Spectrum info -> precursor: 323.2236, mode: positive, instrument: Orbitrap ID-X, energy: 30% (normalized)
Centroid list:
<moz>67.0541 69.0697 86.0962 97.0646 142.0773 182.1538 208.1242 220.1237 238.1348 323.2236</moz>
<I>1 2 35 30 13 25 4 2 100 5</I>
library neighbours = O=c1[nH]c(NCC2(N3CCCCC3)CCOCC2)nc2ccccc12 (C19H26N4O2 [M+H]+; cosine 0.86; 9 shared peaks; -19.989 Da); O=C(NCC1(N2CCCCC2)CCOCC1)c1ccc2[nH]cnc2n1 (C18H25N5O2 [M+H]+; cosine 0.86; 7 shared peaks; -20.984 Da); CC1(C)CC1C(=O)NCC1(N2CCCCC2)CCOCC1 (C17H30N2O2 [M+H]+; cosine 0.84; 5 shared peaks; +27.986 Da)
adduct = [M+H]+
formula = C17H27FN4O
groups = tertiary amine; piperidine; pyrimidine; aryl fluoride
smiles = Cc1nc(C)c(F)c(NCC2(N3CCCCC3)CCOCC2)n1
